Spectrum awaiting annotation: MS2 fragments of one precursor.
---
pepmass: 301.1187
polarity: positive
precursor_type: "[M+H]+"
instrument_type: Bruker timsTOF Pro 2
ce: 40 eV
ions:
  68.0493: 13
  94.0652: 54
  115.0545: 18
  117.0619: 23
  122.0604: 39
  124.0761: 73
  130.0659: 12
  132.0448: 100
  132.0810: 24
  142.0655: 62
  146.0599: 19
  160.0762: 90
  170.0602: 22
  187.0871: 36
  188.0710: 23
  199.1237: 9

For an [M+H]+ ion, the uncharged species has mass 301.1187 - 1.0073 = 300.1114 Da.
A 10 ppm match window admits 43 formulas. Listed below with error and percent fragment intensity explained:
C16H16N2O4 +1.4 ppm, 96%
C10H17N6O3P +4.8 ppm, 96%
C9H13FN8O3 +6.5 ppm, 96%
C14H13FN6O -6.9 ppm, 96%
Tie-break: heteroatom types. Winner C16H16N2O4 (+1.4 ppm, RDBE 10); runner-up C10H17N6O3P needs more element kinds.
MS2 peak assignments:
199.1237 C13H15N2+, loss of C3H2O4
187.0871 C11H11N2O+, loss of C5H6O3
146.0599 C9H8NO+, loss of C7H9NO3
132.0448 C8H6NO+, loss of C8H11NO3
124.0761 C7H10NO+, loss of C9H7NO3
122.0604 C7H8NO+, loss of C9H9NO3
94.0652 C6H8N+, loss of C10H9NO4
68.0493 C4H6N+, loss of C12H11NO4
Identified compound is 2-[3-(2-cyclopropyl-4-methyl-1,3-oxazole-5-amido)phenyl]acetic acid; C16H16N2O4; Cc1nc(C2CC2)oc1C(=O)Nc1cccc(CC(=O)O)c1
